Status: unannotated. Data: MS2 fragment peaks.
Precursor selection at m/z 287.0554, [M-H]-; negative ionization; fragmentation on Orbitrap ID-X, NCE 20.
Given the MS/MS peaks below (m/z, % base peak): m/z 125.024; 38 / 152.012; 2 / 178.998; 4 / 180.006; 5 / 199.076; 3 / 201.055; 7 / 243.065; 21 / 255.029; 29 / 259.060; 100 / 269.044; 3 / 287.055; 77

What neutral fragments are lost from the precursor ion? CO (carbon monoxide) to 259.060. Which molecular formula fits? C15H12O6. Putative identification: Maesopsin. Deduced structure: c12c(O)cc(O)cc1OC(O)(Cc1ccc(O)cc1)C2=O. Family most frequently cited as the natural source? Rhamnaceae.
